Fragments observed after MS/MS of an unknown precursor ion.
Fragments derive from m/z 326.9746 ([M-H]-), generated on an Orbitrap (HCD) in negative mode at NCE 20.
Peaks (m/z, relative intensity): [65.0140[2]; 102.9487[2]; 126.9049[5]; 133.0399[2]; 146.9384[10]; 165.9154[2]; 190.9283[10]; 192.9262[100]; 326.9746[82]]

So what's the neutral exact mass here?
327.9821
What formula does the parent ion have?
C10H8IN4O-
Is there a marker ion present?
126.9049 = iodide
Proposed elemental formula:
C10H9IN4O
Annotated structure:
O=C(NCc1ccccn1)c1[nH]ncc1I
